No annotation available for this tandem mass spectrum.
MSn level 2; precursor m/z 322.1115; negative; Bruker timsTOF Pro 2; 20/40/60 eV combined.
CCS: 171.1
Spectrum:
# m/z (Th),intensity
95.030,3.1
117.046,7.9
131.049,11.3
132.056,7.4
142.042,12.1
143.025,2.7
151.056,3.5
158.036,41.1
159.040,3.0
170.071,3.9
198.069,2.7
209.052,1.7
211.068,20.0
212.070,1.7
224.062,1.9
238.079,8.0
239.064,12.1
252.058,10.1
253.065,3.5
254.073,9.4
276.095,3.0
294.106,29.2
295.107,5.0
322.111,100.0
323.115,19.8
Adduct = [M-H]-
Formula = C17H14FN5O
Smiles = n1nnc(-c2ccccc2NC(=O)c2ccc(F)cc2)n1C1CC1
